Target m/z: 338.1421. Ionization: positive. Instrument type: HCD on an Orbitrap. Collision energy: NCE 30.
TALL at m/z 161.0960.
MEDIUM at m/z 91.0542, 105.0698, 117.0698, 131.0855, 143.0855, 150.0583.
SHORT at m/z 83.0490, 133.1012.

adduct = [M+H]+
formula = C17H23NO4S
smiles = CS(=O)(=O)C1CCN(C(=O)C2(c3ccccc3)CCOCC2)C1
